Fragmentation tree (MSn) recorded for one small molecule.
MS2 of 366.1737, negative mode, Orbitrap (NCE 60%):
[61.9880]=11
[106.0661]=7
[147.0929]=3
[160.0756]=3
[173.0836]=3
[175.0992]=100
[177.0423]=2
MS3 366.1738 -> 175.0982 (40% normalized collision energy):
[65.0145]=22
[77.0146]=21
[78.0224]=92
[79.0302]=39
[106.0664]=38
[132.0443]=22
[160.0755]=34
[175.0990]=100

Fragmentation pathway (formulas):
C20H21FN5O- -(C11H10FNO)-> C9H11N4-
Which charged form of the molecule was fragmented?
[M-H]-
Which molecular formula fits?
C20H22FN5O
Structure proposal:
CC(C)c1nnc2ccc(NC(=O)NC3CC(c4cccc(F)c4)C3)cn12
What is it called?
1-[3-(propan-2-yl)-[1,2,4]triazolo[4,3-a]pyridin-6-yl]-3-[(1r,3r)-3-(3-fluorophenyl)cyclobutyl]urea
